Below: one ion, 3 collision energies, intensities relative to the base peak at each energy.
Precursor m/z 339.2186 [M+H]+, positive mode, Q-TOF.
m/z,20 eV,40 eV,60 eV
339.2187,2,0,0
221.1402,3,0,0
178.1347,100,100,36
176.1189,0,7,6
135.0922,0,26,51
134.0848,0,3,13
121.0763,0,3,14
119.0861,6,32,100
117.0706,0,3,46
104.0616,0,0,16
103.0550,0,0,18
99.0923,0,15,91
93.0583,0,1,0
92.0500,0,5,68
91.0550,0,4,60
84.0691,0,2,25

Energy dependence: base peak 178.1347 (C10H16N3+) at low CE -> 119.0861 (C9H11+) at high CE.
Main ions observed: 178.1347 C10H16N3+; 135.0922 C8H11N2+; 134.0848 C8H10N2+; 121.0763 C7H9N2+; 119.0861 C9H11+; 117.0706 C9H9+; 104.0616 C8H8+; 103.0550 C8H7+. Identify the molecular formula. C20H26N4O. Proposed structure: Cc1ccc(C(C)NC(=O)N2CCN(Cc3ccccn3)CC2)cc1. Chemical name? N-[1-(4-methylphenyl)ethyl]-4-[(pyridin-2-yl)methyl]piperazine-1-carboxamide.
